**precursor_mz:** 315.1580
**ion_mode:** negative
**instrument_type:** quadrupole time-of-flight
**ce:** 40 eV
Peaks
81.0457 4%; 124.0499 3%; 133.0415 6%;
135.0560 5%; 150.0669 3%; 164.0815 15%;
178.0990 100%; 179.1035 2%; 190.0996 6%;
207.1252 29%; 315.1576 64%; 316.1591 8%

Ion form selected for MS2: [M-H]-
Which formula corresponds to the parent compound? C15H20N6O2
Anyone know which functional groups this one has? amide; pyrrolidine; imidazole; pyrimidine
What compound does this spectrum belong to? 2-(dimethylamino)-6-[1-(1-methyl-1H-imidazole-5-carbonyl)pyrrolidin-3-yl]pyrimidin-4-ol
Resolved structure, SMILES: CN(C)c1nc(O)cc(C2CCN(C(=O)c3cncn3C)C2)n1
